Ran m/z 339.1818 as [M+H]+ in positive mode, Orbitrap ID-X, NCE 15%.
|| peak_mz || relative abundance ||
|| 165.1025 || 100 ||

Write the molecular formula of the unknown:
C19H22N4O2
Main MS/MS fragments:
165.1025 C9H13N2O+
Please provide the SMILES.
Cc1ccc2[nH]c(C(=O)NC3CCCc4c3cnn4CCO)cc2c1
